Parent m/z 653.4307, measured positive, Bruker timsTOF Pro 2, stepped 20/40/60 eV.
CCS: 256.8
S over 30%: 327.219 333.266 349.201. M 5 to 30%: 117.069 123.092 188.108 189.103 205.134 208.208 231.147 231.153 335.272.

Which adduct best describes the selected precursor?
[2M+H]+
Composition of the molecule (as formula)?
C19H26N4O
Parent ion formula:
C38H53N8O2+
Output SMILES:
Cc1c(C(C)NC(=O)N2CCC(c3ccccc3)C2C)cnn1C
